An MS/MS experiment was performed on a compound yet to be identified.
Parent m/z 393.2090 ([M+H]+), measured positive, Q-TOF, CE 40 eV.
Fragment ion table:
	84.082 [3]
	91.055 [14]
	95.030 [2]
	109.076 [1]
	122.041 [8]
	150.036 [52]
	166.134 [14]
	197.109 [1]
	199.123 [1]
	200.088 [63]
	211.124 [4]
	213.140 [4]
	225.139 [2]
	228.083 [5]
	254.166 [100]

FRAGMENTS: 200.088 C13H11FN+, 150.036 C8H5FNO+, 91.055 C7H7+
FORMULA: C23H25FN4O
RDBE: 13
SMILES: Cn1nccc1C1CCN(C(C(=O)Nc2ccc(F)cc2)c2ccccc2)CC1
NAME: N-(4-fluorophenyl)-2-[4-(1-methyl-1H-pyrazol-5-yl)piperidin-1-yl]-2-phenylacetamide
